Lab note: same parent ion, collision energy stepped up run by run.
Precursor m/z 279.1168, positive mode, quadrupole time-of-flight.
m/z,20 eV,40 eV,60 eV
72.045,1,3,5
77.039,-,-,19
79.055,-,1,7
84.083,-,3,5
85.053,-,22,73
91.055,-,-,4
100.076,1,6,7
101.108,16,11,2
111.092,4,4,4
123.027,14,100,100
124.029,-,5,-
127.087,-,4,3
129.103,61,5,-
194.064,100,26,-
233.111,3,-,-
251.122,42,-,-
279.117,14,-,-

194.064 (C10H12NOS+) rules the low-energy spectrum, and 123.027 (C7H7S+) rules the high-energy one.
adduct: [M+H]+
fragments: 251.122 C13H19N2OS+; 194.064 C10H12NOS+; 129.103 C6H13N2O+; 123.027 C7H7S+; 101.108 C5H13N2+; 85.053 C4H7NO+; 77.039 C6H5+
formula: C14H18N2O2S
smiles: CCC1C(=O)NCCN1C(=O)CSc1ccccc1
